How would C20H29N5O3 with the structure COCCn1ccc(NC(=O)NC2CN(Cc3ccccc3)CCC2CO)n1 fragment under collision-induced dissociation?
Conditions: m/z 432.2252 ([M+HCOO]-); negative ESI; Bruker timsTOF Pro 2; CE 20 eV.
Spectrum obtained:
| m/z | rel. int. |
|---|---|
| 245.129 | 100 |
| 386.219 | 28 |
| 200.108 | 27 |
CCS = 220.3
